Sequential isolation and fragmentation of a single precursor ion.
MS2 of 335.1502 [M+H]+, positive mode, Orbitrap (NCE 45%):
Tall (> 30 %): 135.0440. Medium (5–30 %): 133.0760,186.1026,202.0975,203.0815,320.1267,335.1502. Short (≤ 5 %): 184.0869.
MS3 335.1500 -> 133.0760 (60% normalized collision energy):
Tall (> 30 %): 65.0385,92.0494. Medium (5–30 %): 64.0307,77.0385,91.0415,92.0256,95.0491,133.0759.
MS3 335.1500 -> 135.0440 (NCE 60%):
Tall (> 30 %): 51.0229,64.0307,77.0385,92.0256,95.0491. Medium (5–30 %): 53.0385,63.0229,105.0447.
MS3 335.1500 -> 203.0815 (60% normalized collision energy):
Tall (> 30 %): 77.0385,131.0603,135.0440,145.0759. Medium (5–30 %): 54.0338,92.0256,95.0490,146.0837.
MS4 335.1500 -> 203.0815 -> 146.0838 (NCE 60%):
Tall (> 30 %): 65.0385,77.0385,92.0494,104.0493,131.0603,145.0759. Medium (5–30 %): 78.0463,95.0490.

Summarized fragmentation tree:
C19H19N4O2+ -(C11H10N2O2)-> C8H9N2+
C19H19N4O2+ -(C8H8N2)-> C11H11N2O2+ -(C2HO2)-> C9H10N2+
Molecular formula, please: C19H18N4O2. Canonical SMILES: c1(-c2nc(CCn3c(C)nc4ccccc43)no2)ccc(OC)cc1.
